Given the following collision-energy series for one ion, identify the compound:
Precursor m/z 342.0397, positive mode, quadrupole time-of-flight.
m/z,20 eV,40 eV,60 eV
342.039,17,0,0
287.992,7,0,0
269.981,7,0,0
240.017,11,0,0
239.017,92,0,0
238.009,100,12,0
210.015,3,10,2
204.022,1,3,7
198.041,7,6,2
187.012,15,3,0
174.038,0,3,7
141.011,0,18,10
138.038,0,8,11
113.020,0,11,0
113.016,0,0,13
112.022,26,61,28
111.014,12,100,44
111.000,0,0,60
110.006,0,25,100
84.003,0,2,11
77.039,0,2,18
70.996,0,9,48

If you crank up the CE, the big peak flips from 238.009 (C11H9ClNOS+) to 110.006 (C5H4NS+).
1. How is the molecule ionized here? [M+H]+
2. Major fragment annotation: 238.009 C11H9ClNOS+, 187.012 C7H9NOS2+, 141.011 C7H6ClO+, 113.016 C6H6Cl+, 112.022 C5H6NS+, 111.014 C5H5NS+, 111.000 C6H4Cl+, 110.006 C5H4NS+
3. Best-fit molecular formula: C15H16ClNO2S2
4. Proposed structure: c1(CS(=O)CC2CC2)csc(COc2ccc(Cl)cc2)n1
